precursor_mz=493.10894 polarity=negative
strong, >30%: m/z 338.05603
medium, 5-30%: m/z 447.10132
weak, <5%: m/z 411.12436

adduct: [M+HCOO]-
formula: C24H18ClFN4O2
rdbe: 17
smiles: c1cc(Nc2ncnc3ccc(NC(=O)C=C)cc23)cc(Cl)c1OCc1cccc(F)c1
name: Allitinib
instrument: Orbitrap ID-X
collision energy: NCE 20
